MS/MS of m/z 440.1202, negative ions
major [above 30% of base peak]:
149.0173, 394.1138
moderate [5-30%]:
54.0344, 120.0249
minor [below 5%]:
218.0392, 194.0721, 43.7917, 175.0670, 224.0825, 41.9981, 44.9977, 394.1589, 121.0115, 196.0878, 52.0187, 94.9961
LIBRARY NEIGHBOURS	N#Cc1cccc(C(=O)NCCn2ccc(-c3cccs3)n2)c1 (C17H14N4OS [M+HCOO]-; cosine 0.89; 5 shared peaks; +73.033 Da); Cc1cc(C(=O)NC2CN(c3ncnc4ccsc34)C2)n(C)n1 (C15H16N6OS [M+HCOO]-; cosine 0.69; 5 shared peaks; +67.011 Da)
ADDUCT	[M+HCOO]-
CANDIDATE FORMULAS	C20H18FN5OS (+1.0 ppm), C12H27Cl2N3O7 (-1.5 ppm), C14H25F4NO3S2 (+2.0 ppm), C11H24ClF2N5O4S (+3.6 ppm), C12H22F5N5S2 (-4.3 ppm); 72 CHNOPSFCl formulas within 5 ppm
FORMULA	C20H18FN5OS
FRAGMENTS	394.1138 C20H17FN5OS-, 218.0392 C10H8N3OS-, 194.0721 C12H8N3-, 149.0173 C7H5N2S-, 54.0344 C3H4N-
NEUTRAL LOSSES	CH2O2 (formic acid from the adduct) to 394.1138
SMILES	Cn1nc(-c2ccc(F)cc2)cc1C(=O)NCCn1ccc(-c2ccsc2)n1
INSTRUMENT	Orbitrap ID-X, MSn scans merged into one pseudo-MS2
COLLISION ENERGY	stepped or merged NCE 15/20/40/60
